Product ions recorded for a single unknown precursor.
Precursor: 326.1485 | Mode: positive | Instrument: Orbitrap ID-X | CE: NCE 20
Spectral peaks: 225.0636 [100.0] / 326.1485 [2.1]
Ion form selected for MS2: [M+H]+
What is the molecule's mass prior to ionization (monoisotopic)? 325.1402
Determine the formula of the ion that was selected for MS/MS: C16H19F3N3O+
Peak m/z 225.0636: C11H8F3N2+
Formula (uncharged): C16H18F3N3O
Q: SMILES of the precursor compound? FC(F)(F)c1ccn(-c2ccc(CNC3CCOCC3)cc2)n1
